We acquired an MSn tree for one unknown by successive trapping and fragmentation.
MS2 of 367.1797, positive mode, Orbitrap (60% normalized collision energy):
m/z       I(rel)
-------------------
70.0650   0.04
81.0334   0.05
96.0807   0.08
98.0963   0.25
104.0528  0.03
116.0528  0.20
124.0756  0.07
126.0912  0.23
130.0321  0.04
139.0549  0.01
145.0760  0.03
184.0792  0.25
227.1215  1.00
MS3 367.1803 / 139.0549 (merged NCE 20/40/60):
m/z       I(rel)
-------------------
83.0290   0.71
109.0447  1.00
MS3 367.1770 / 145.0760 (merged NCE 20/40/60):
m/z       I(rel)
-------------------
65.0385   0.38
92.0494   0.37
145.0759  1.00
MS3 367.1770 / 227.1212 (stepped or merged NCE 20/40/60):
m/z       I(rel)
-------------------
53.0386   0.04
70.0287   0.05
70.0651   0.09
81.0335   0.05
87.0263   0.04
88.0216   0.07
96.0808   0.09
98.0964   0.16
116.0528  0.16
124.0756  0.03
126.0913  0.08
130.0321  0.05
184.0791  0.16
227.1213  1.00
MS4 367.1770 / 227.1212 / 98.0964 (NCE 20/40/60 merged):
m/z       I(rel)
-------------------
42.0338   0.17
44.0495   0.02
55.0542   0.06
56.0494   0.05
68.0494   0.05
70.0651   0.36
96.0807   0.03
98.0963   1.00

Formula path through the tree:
C17H27N4O3S+, minus C6H8N2O2 gives C11H19N2OS+, minus C5H7NOS gives C6H12N+
1. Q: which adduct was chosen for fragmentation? [M+H]+
2. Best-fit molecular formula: C17H26N4O3S
3. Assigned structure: O=C(C1CCCN(Cc2nnc(C3CCOC3)o2)C1)N1CCSCC1
